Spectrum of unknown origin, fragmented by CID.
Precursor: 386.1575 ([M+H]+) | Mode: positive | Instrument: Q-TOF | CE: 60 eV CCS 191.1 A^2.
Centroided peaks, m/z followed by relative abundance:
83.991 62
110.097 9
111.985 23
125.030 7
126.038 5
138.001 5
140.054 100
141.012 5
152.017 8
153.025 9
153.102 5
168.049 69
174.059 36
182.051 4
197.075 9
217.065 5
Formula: C17H27N3O3S2
Smiles: CC(C)(C)c1ncc(C(=O)N2CCC(N3CCS(=O)(=O)CC3)CC2)s1
